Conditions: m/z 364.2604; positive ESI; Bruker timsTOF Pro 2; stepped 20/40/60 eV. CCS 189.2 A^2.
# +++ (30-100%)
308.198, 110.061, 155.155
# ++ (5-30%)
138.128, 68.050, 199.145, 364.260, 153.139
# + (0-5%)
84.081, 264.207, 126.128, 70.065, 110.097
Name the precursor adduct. [M+H]+. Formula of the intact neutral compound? C20H33N3O3. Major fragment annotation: 308.198 C16H26N3O3+, 155.155 C9H19N2+, 138.128 C9H16N+, 110.061 C6H8NO+, 68.050 C4H6N+. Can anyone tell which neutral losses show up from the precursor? C4H8 (butene) to 308.198. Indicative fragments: 84.081 = tetrahydropyridinium (piperidine type). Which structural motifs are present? tertiary amine; carbamate; piperidine; pyrrolidine. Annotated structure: Cc1noc(C)c1CN1CCCCC1C1CCCN1C(=O)OC(C)(C)C. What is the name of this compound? tert-butyl 2-{1-[(3,5-dimethyl-1,2-oxazol-4-yl)methyl]piperidin-2-yl}pyrrolidine-1-carboxylate.
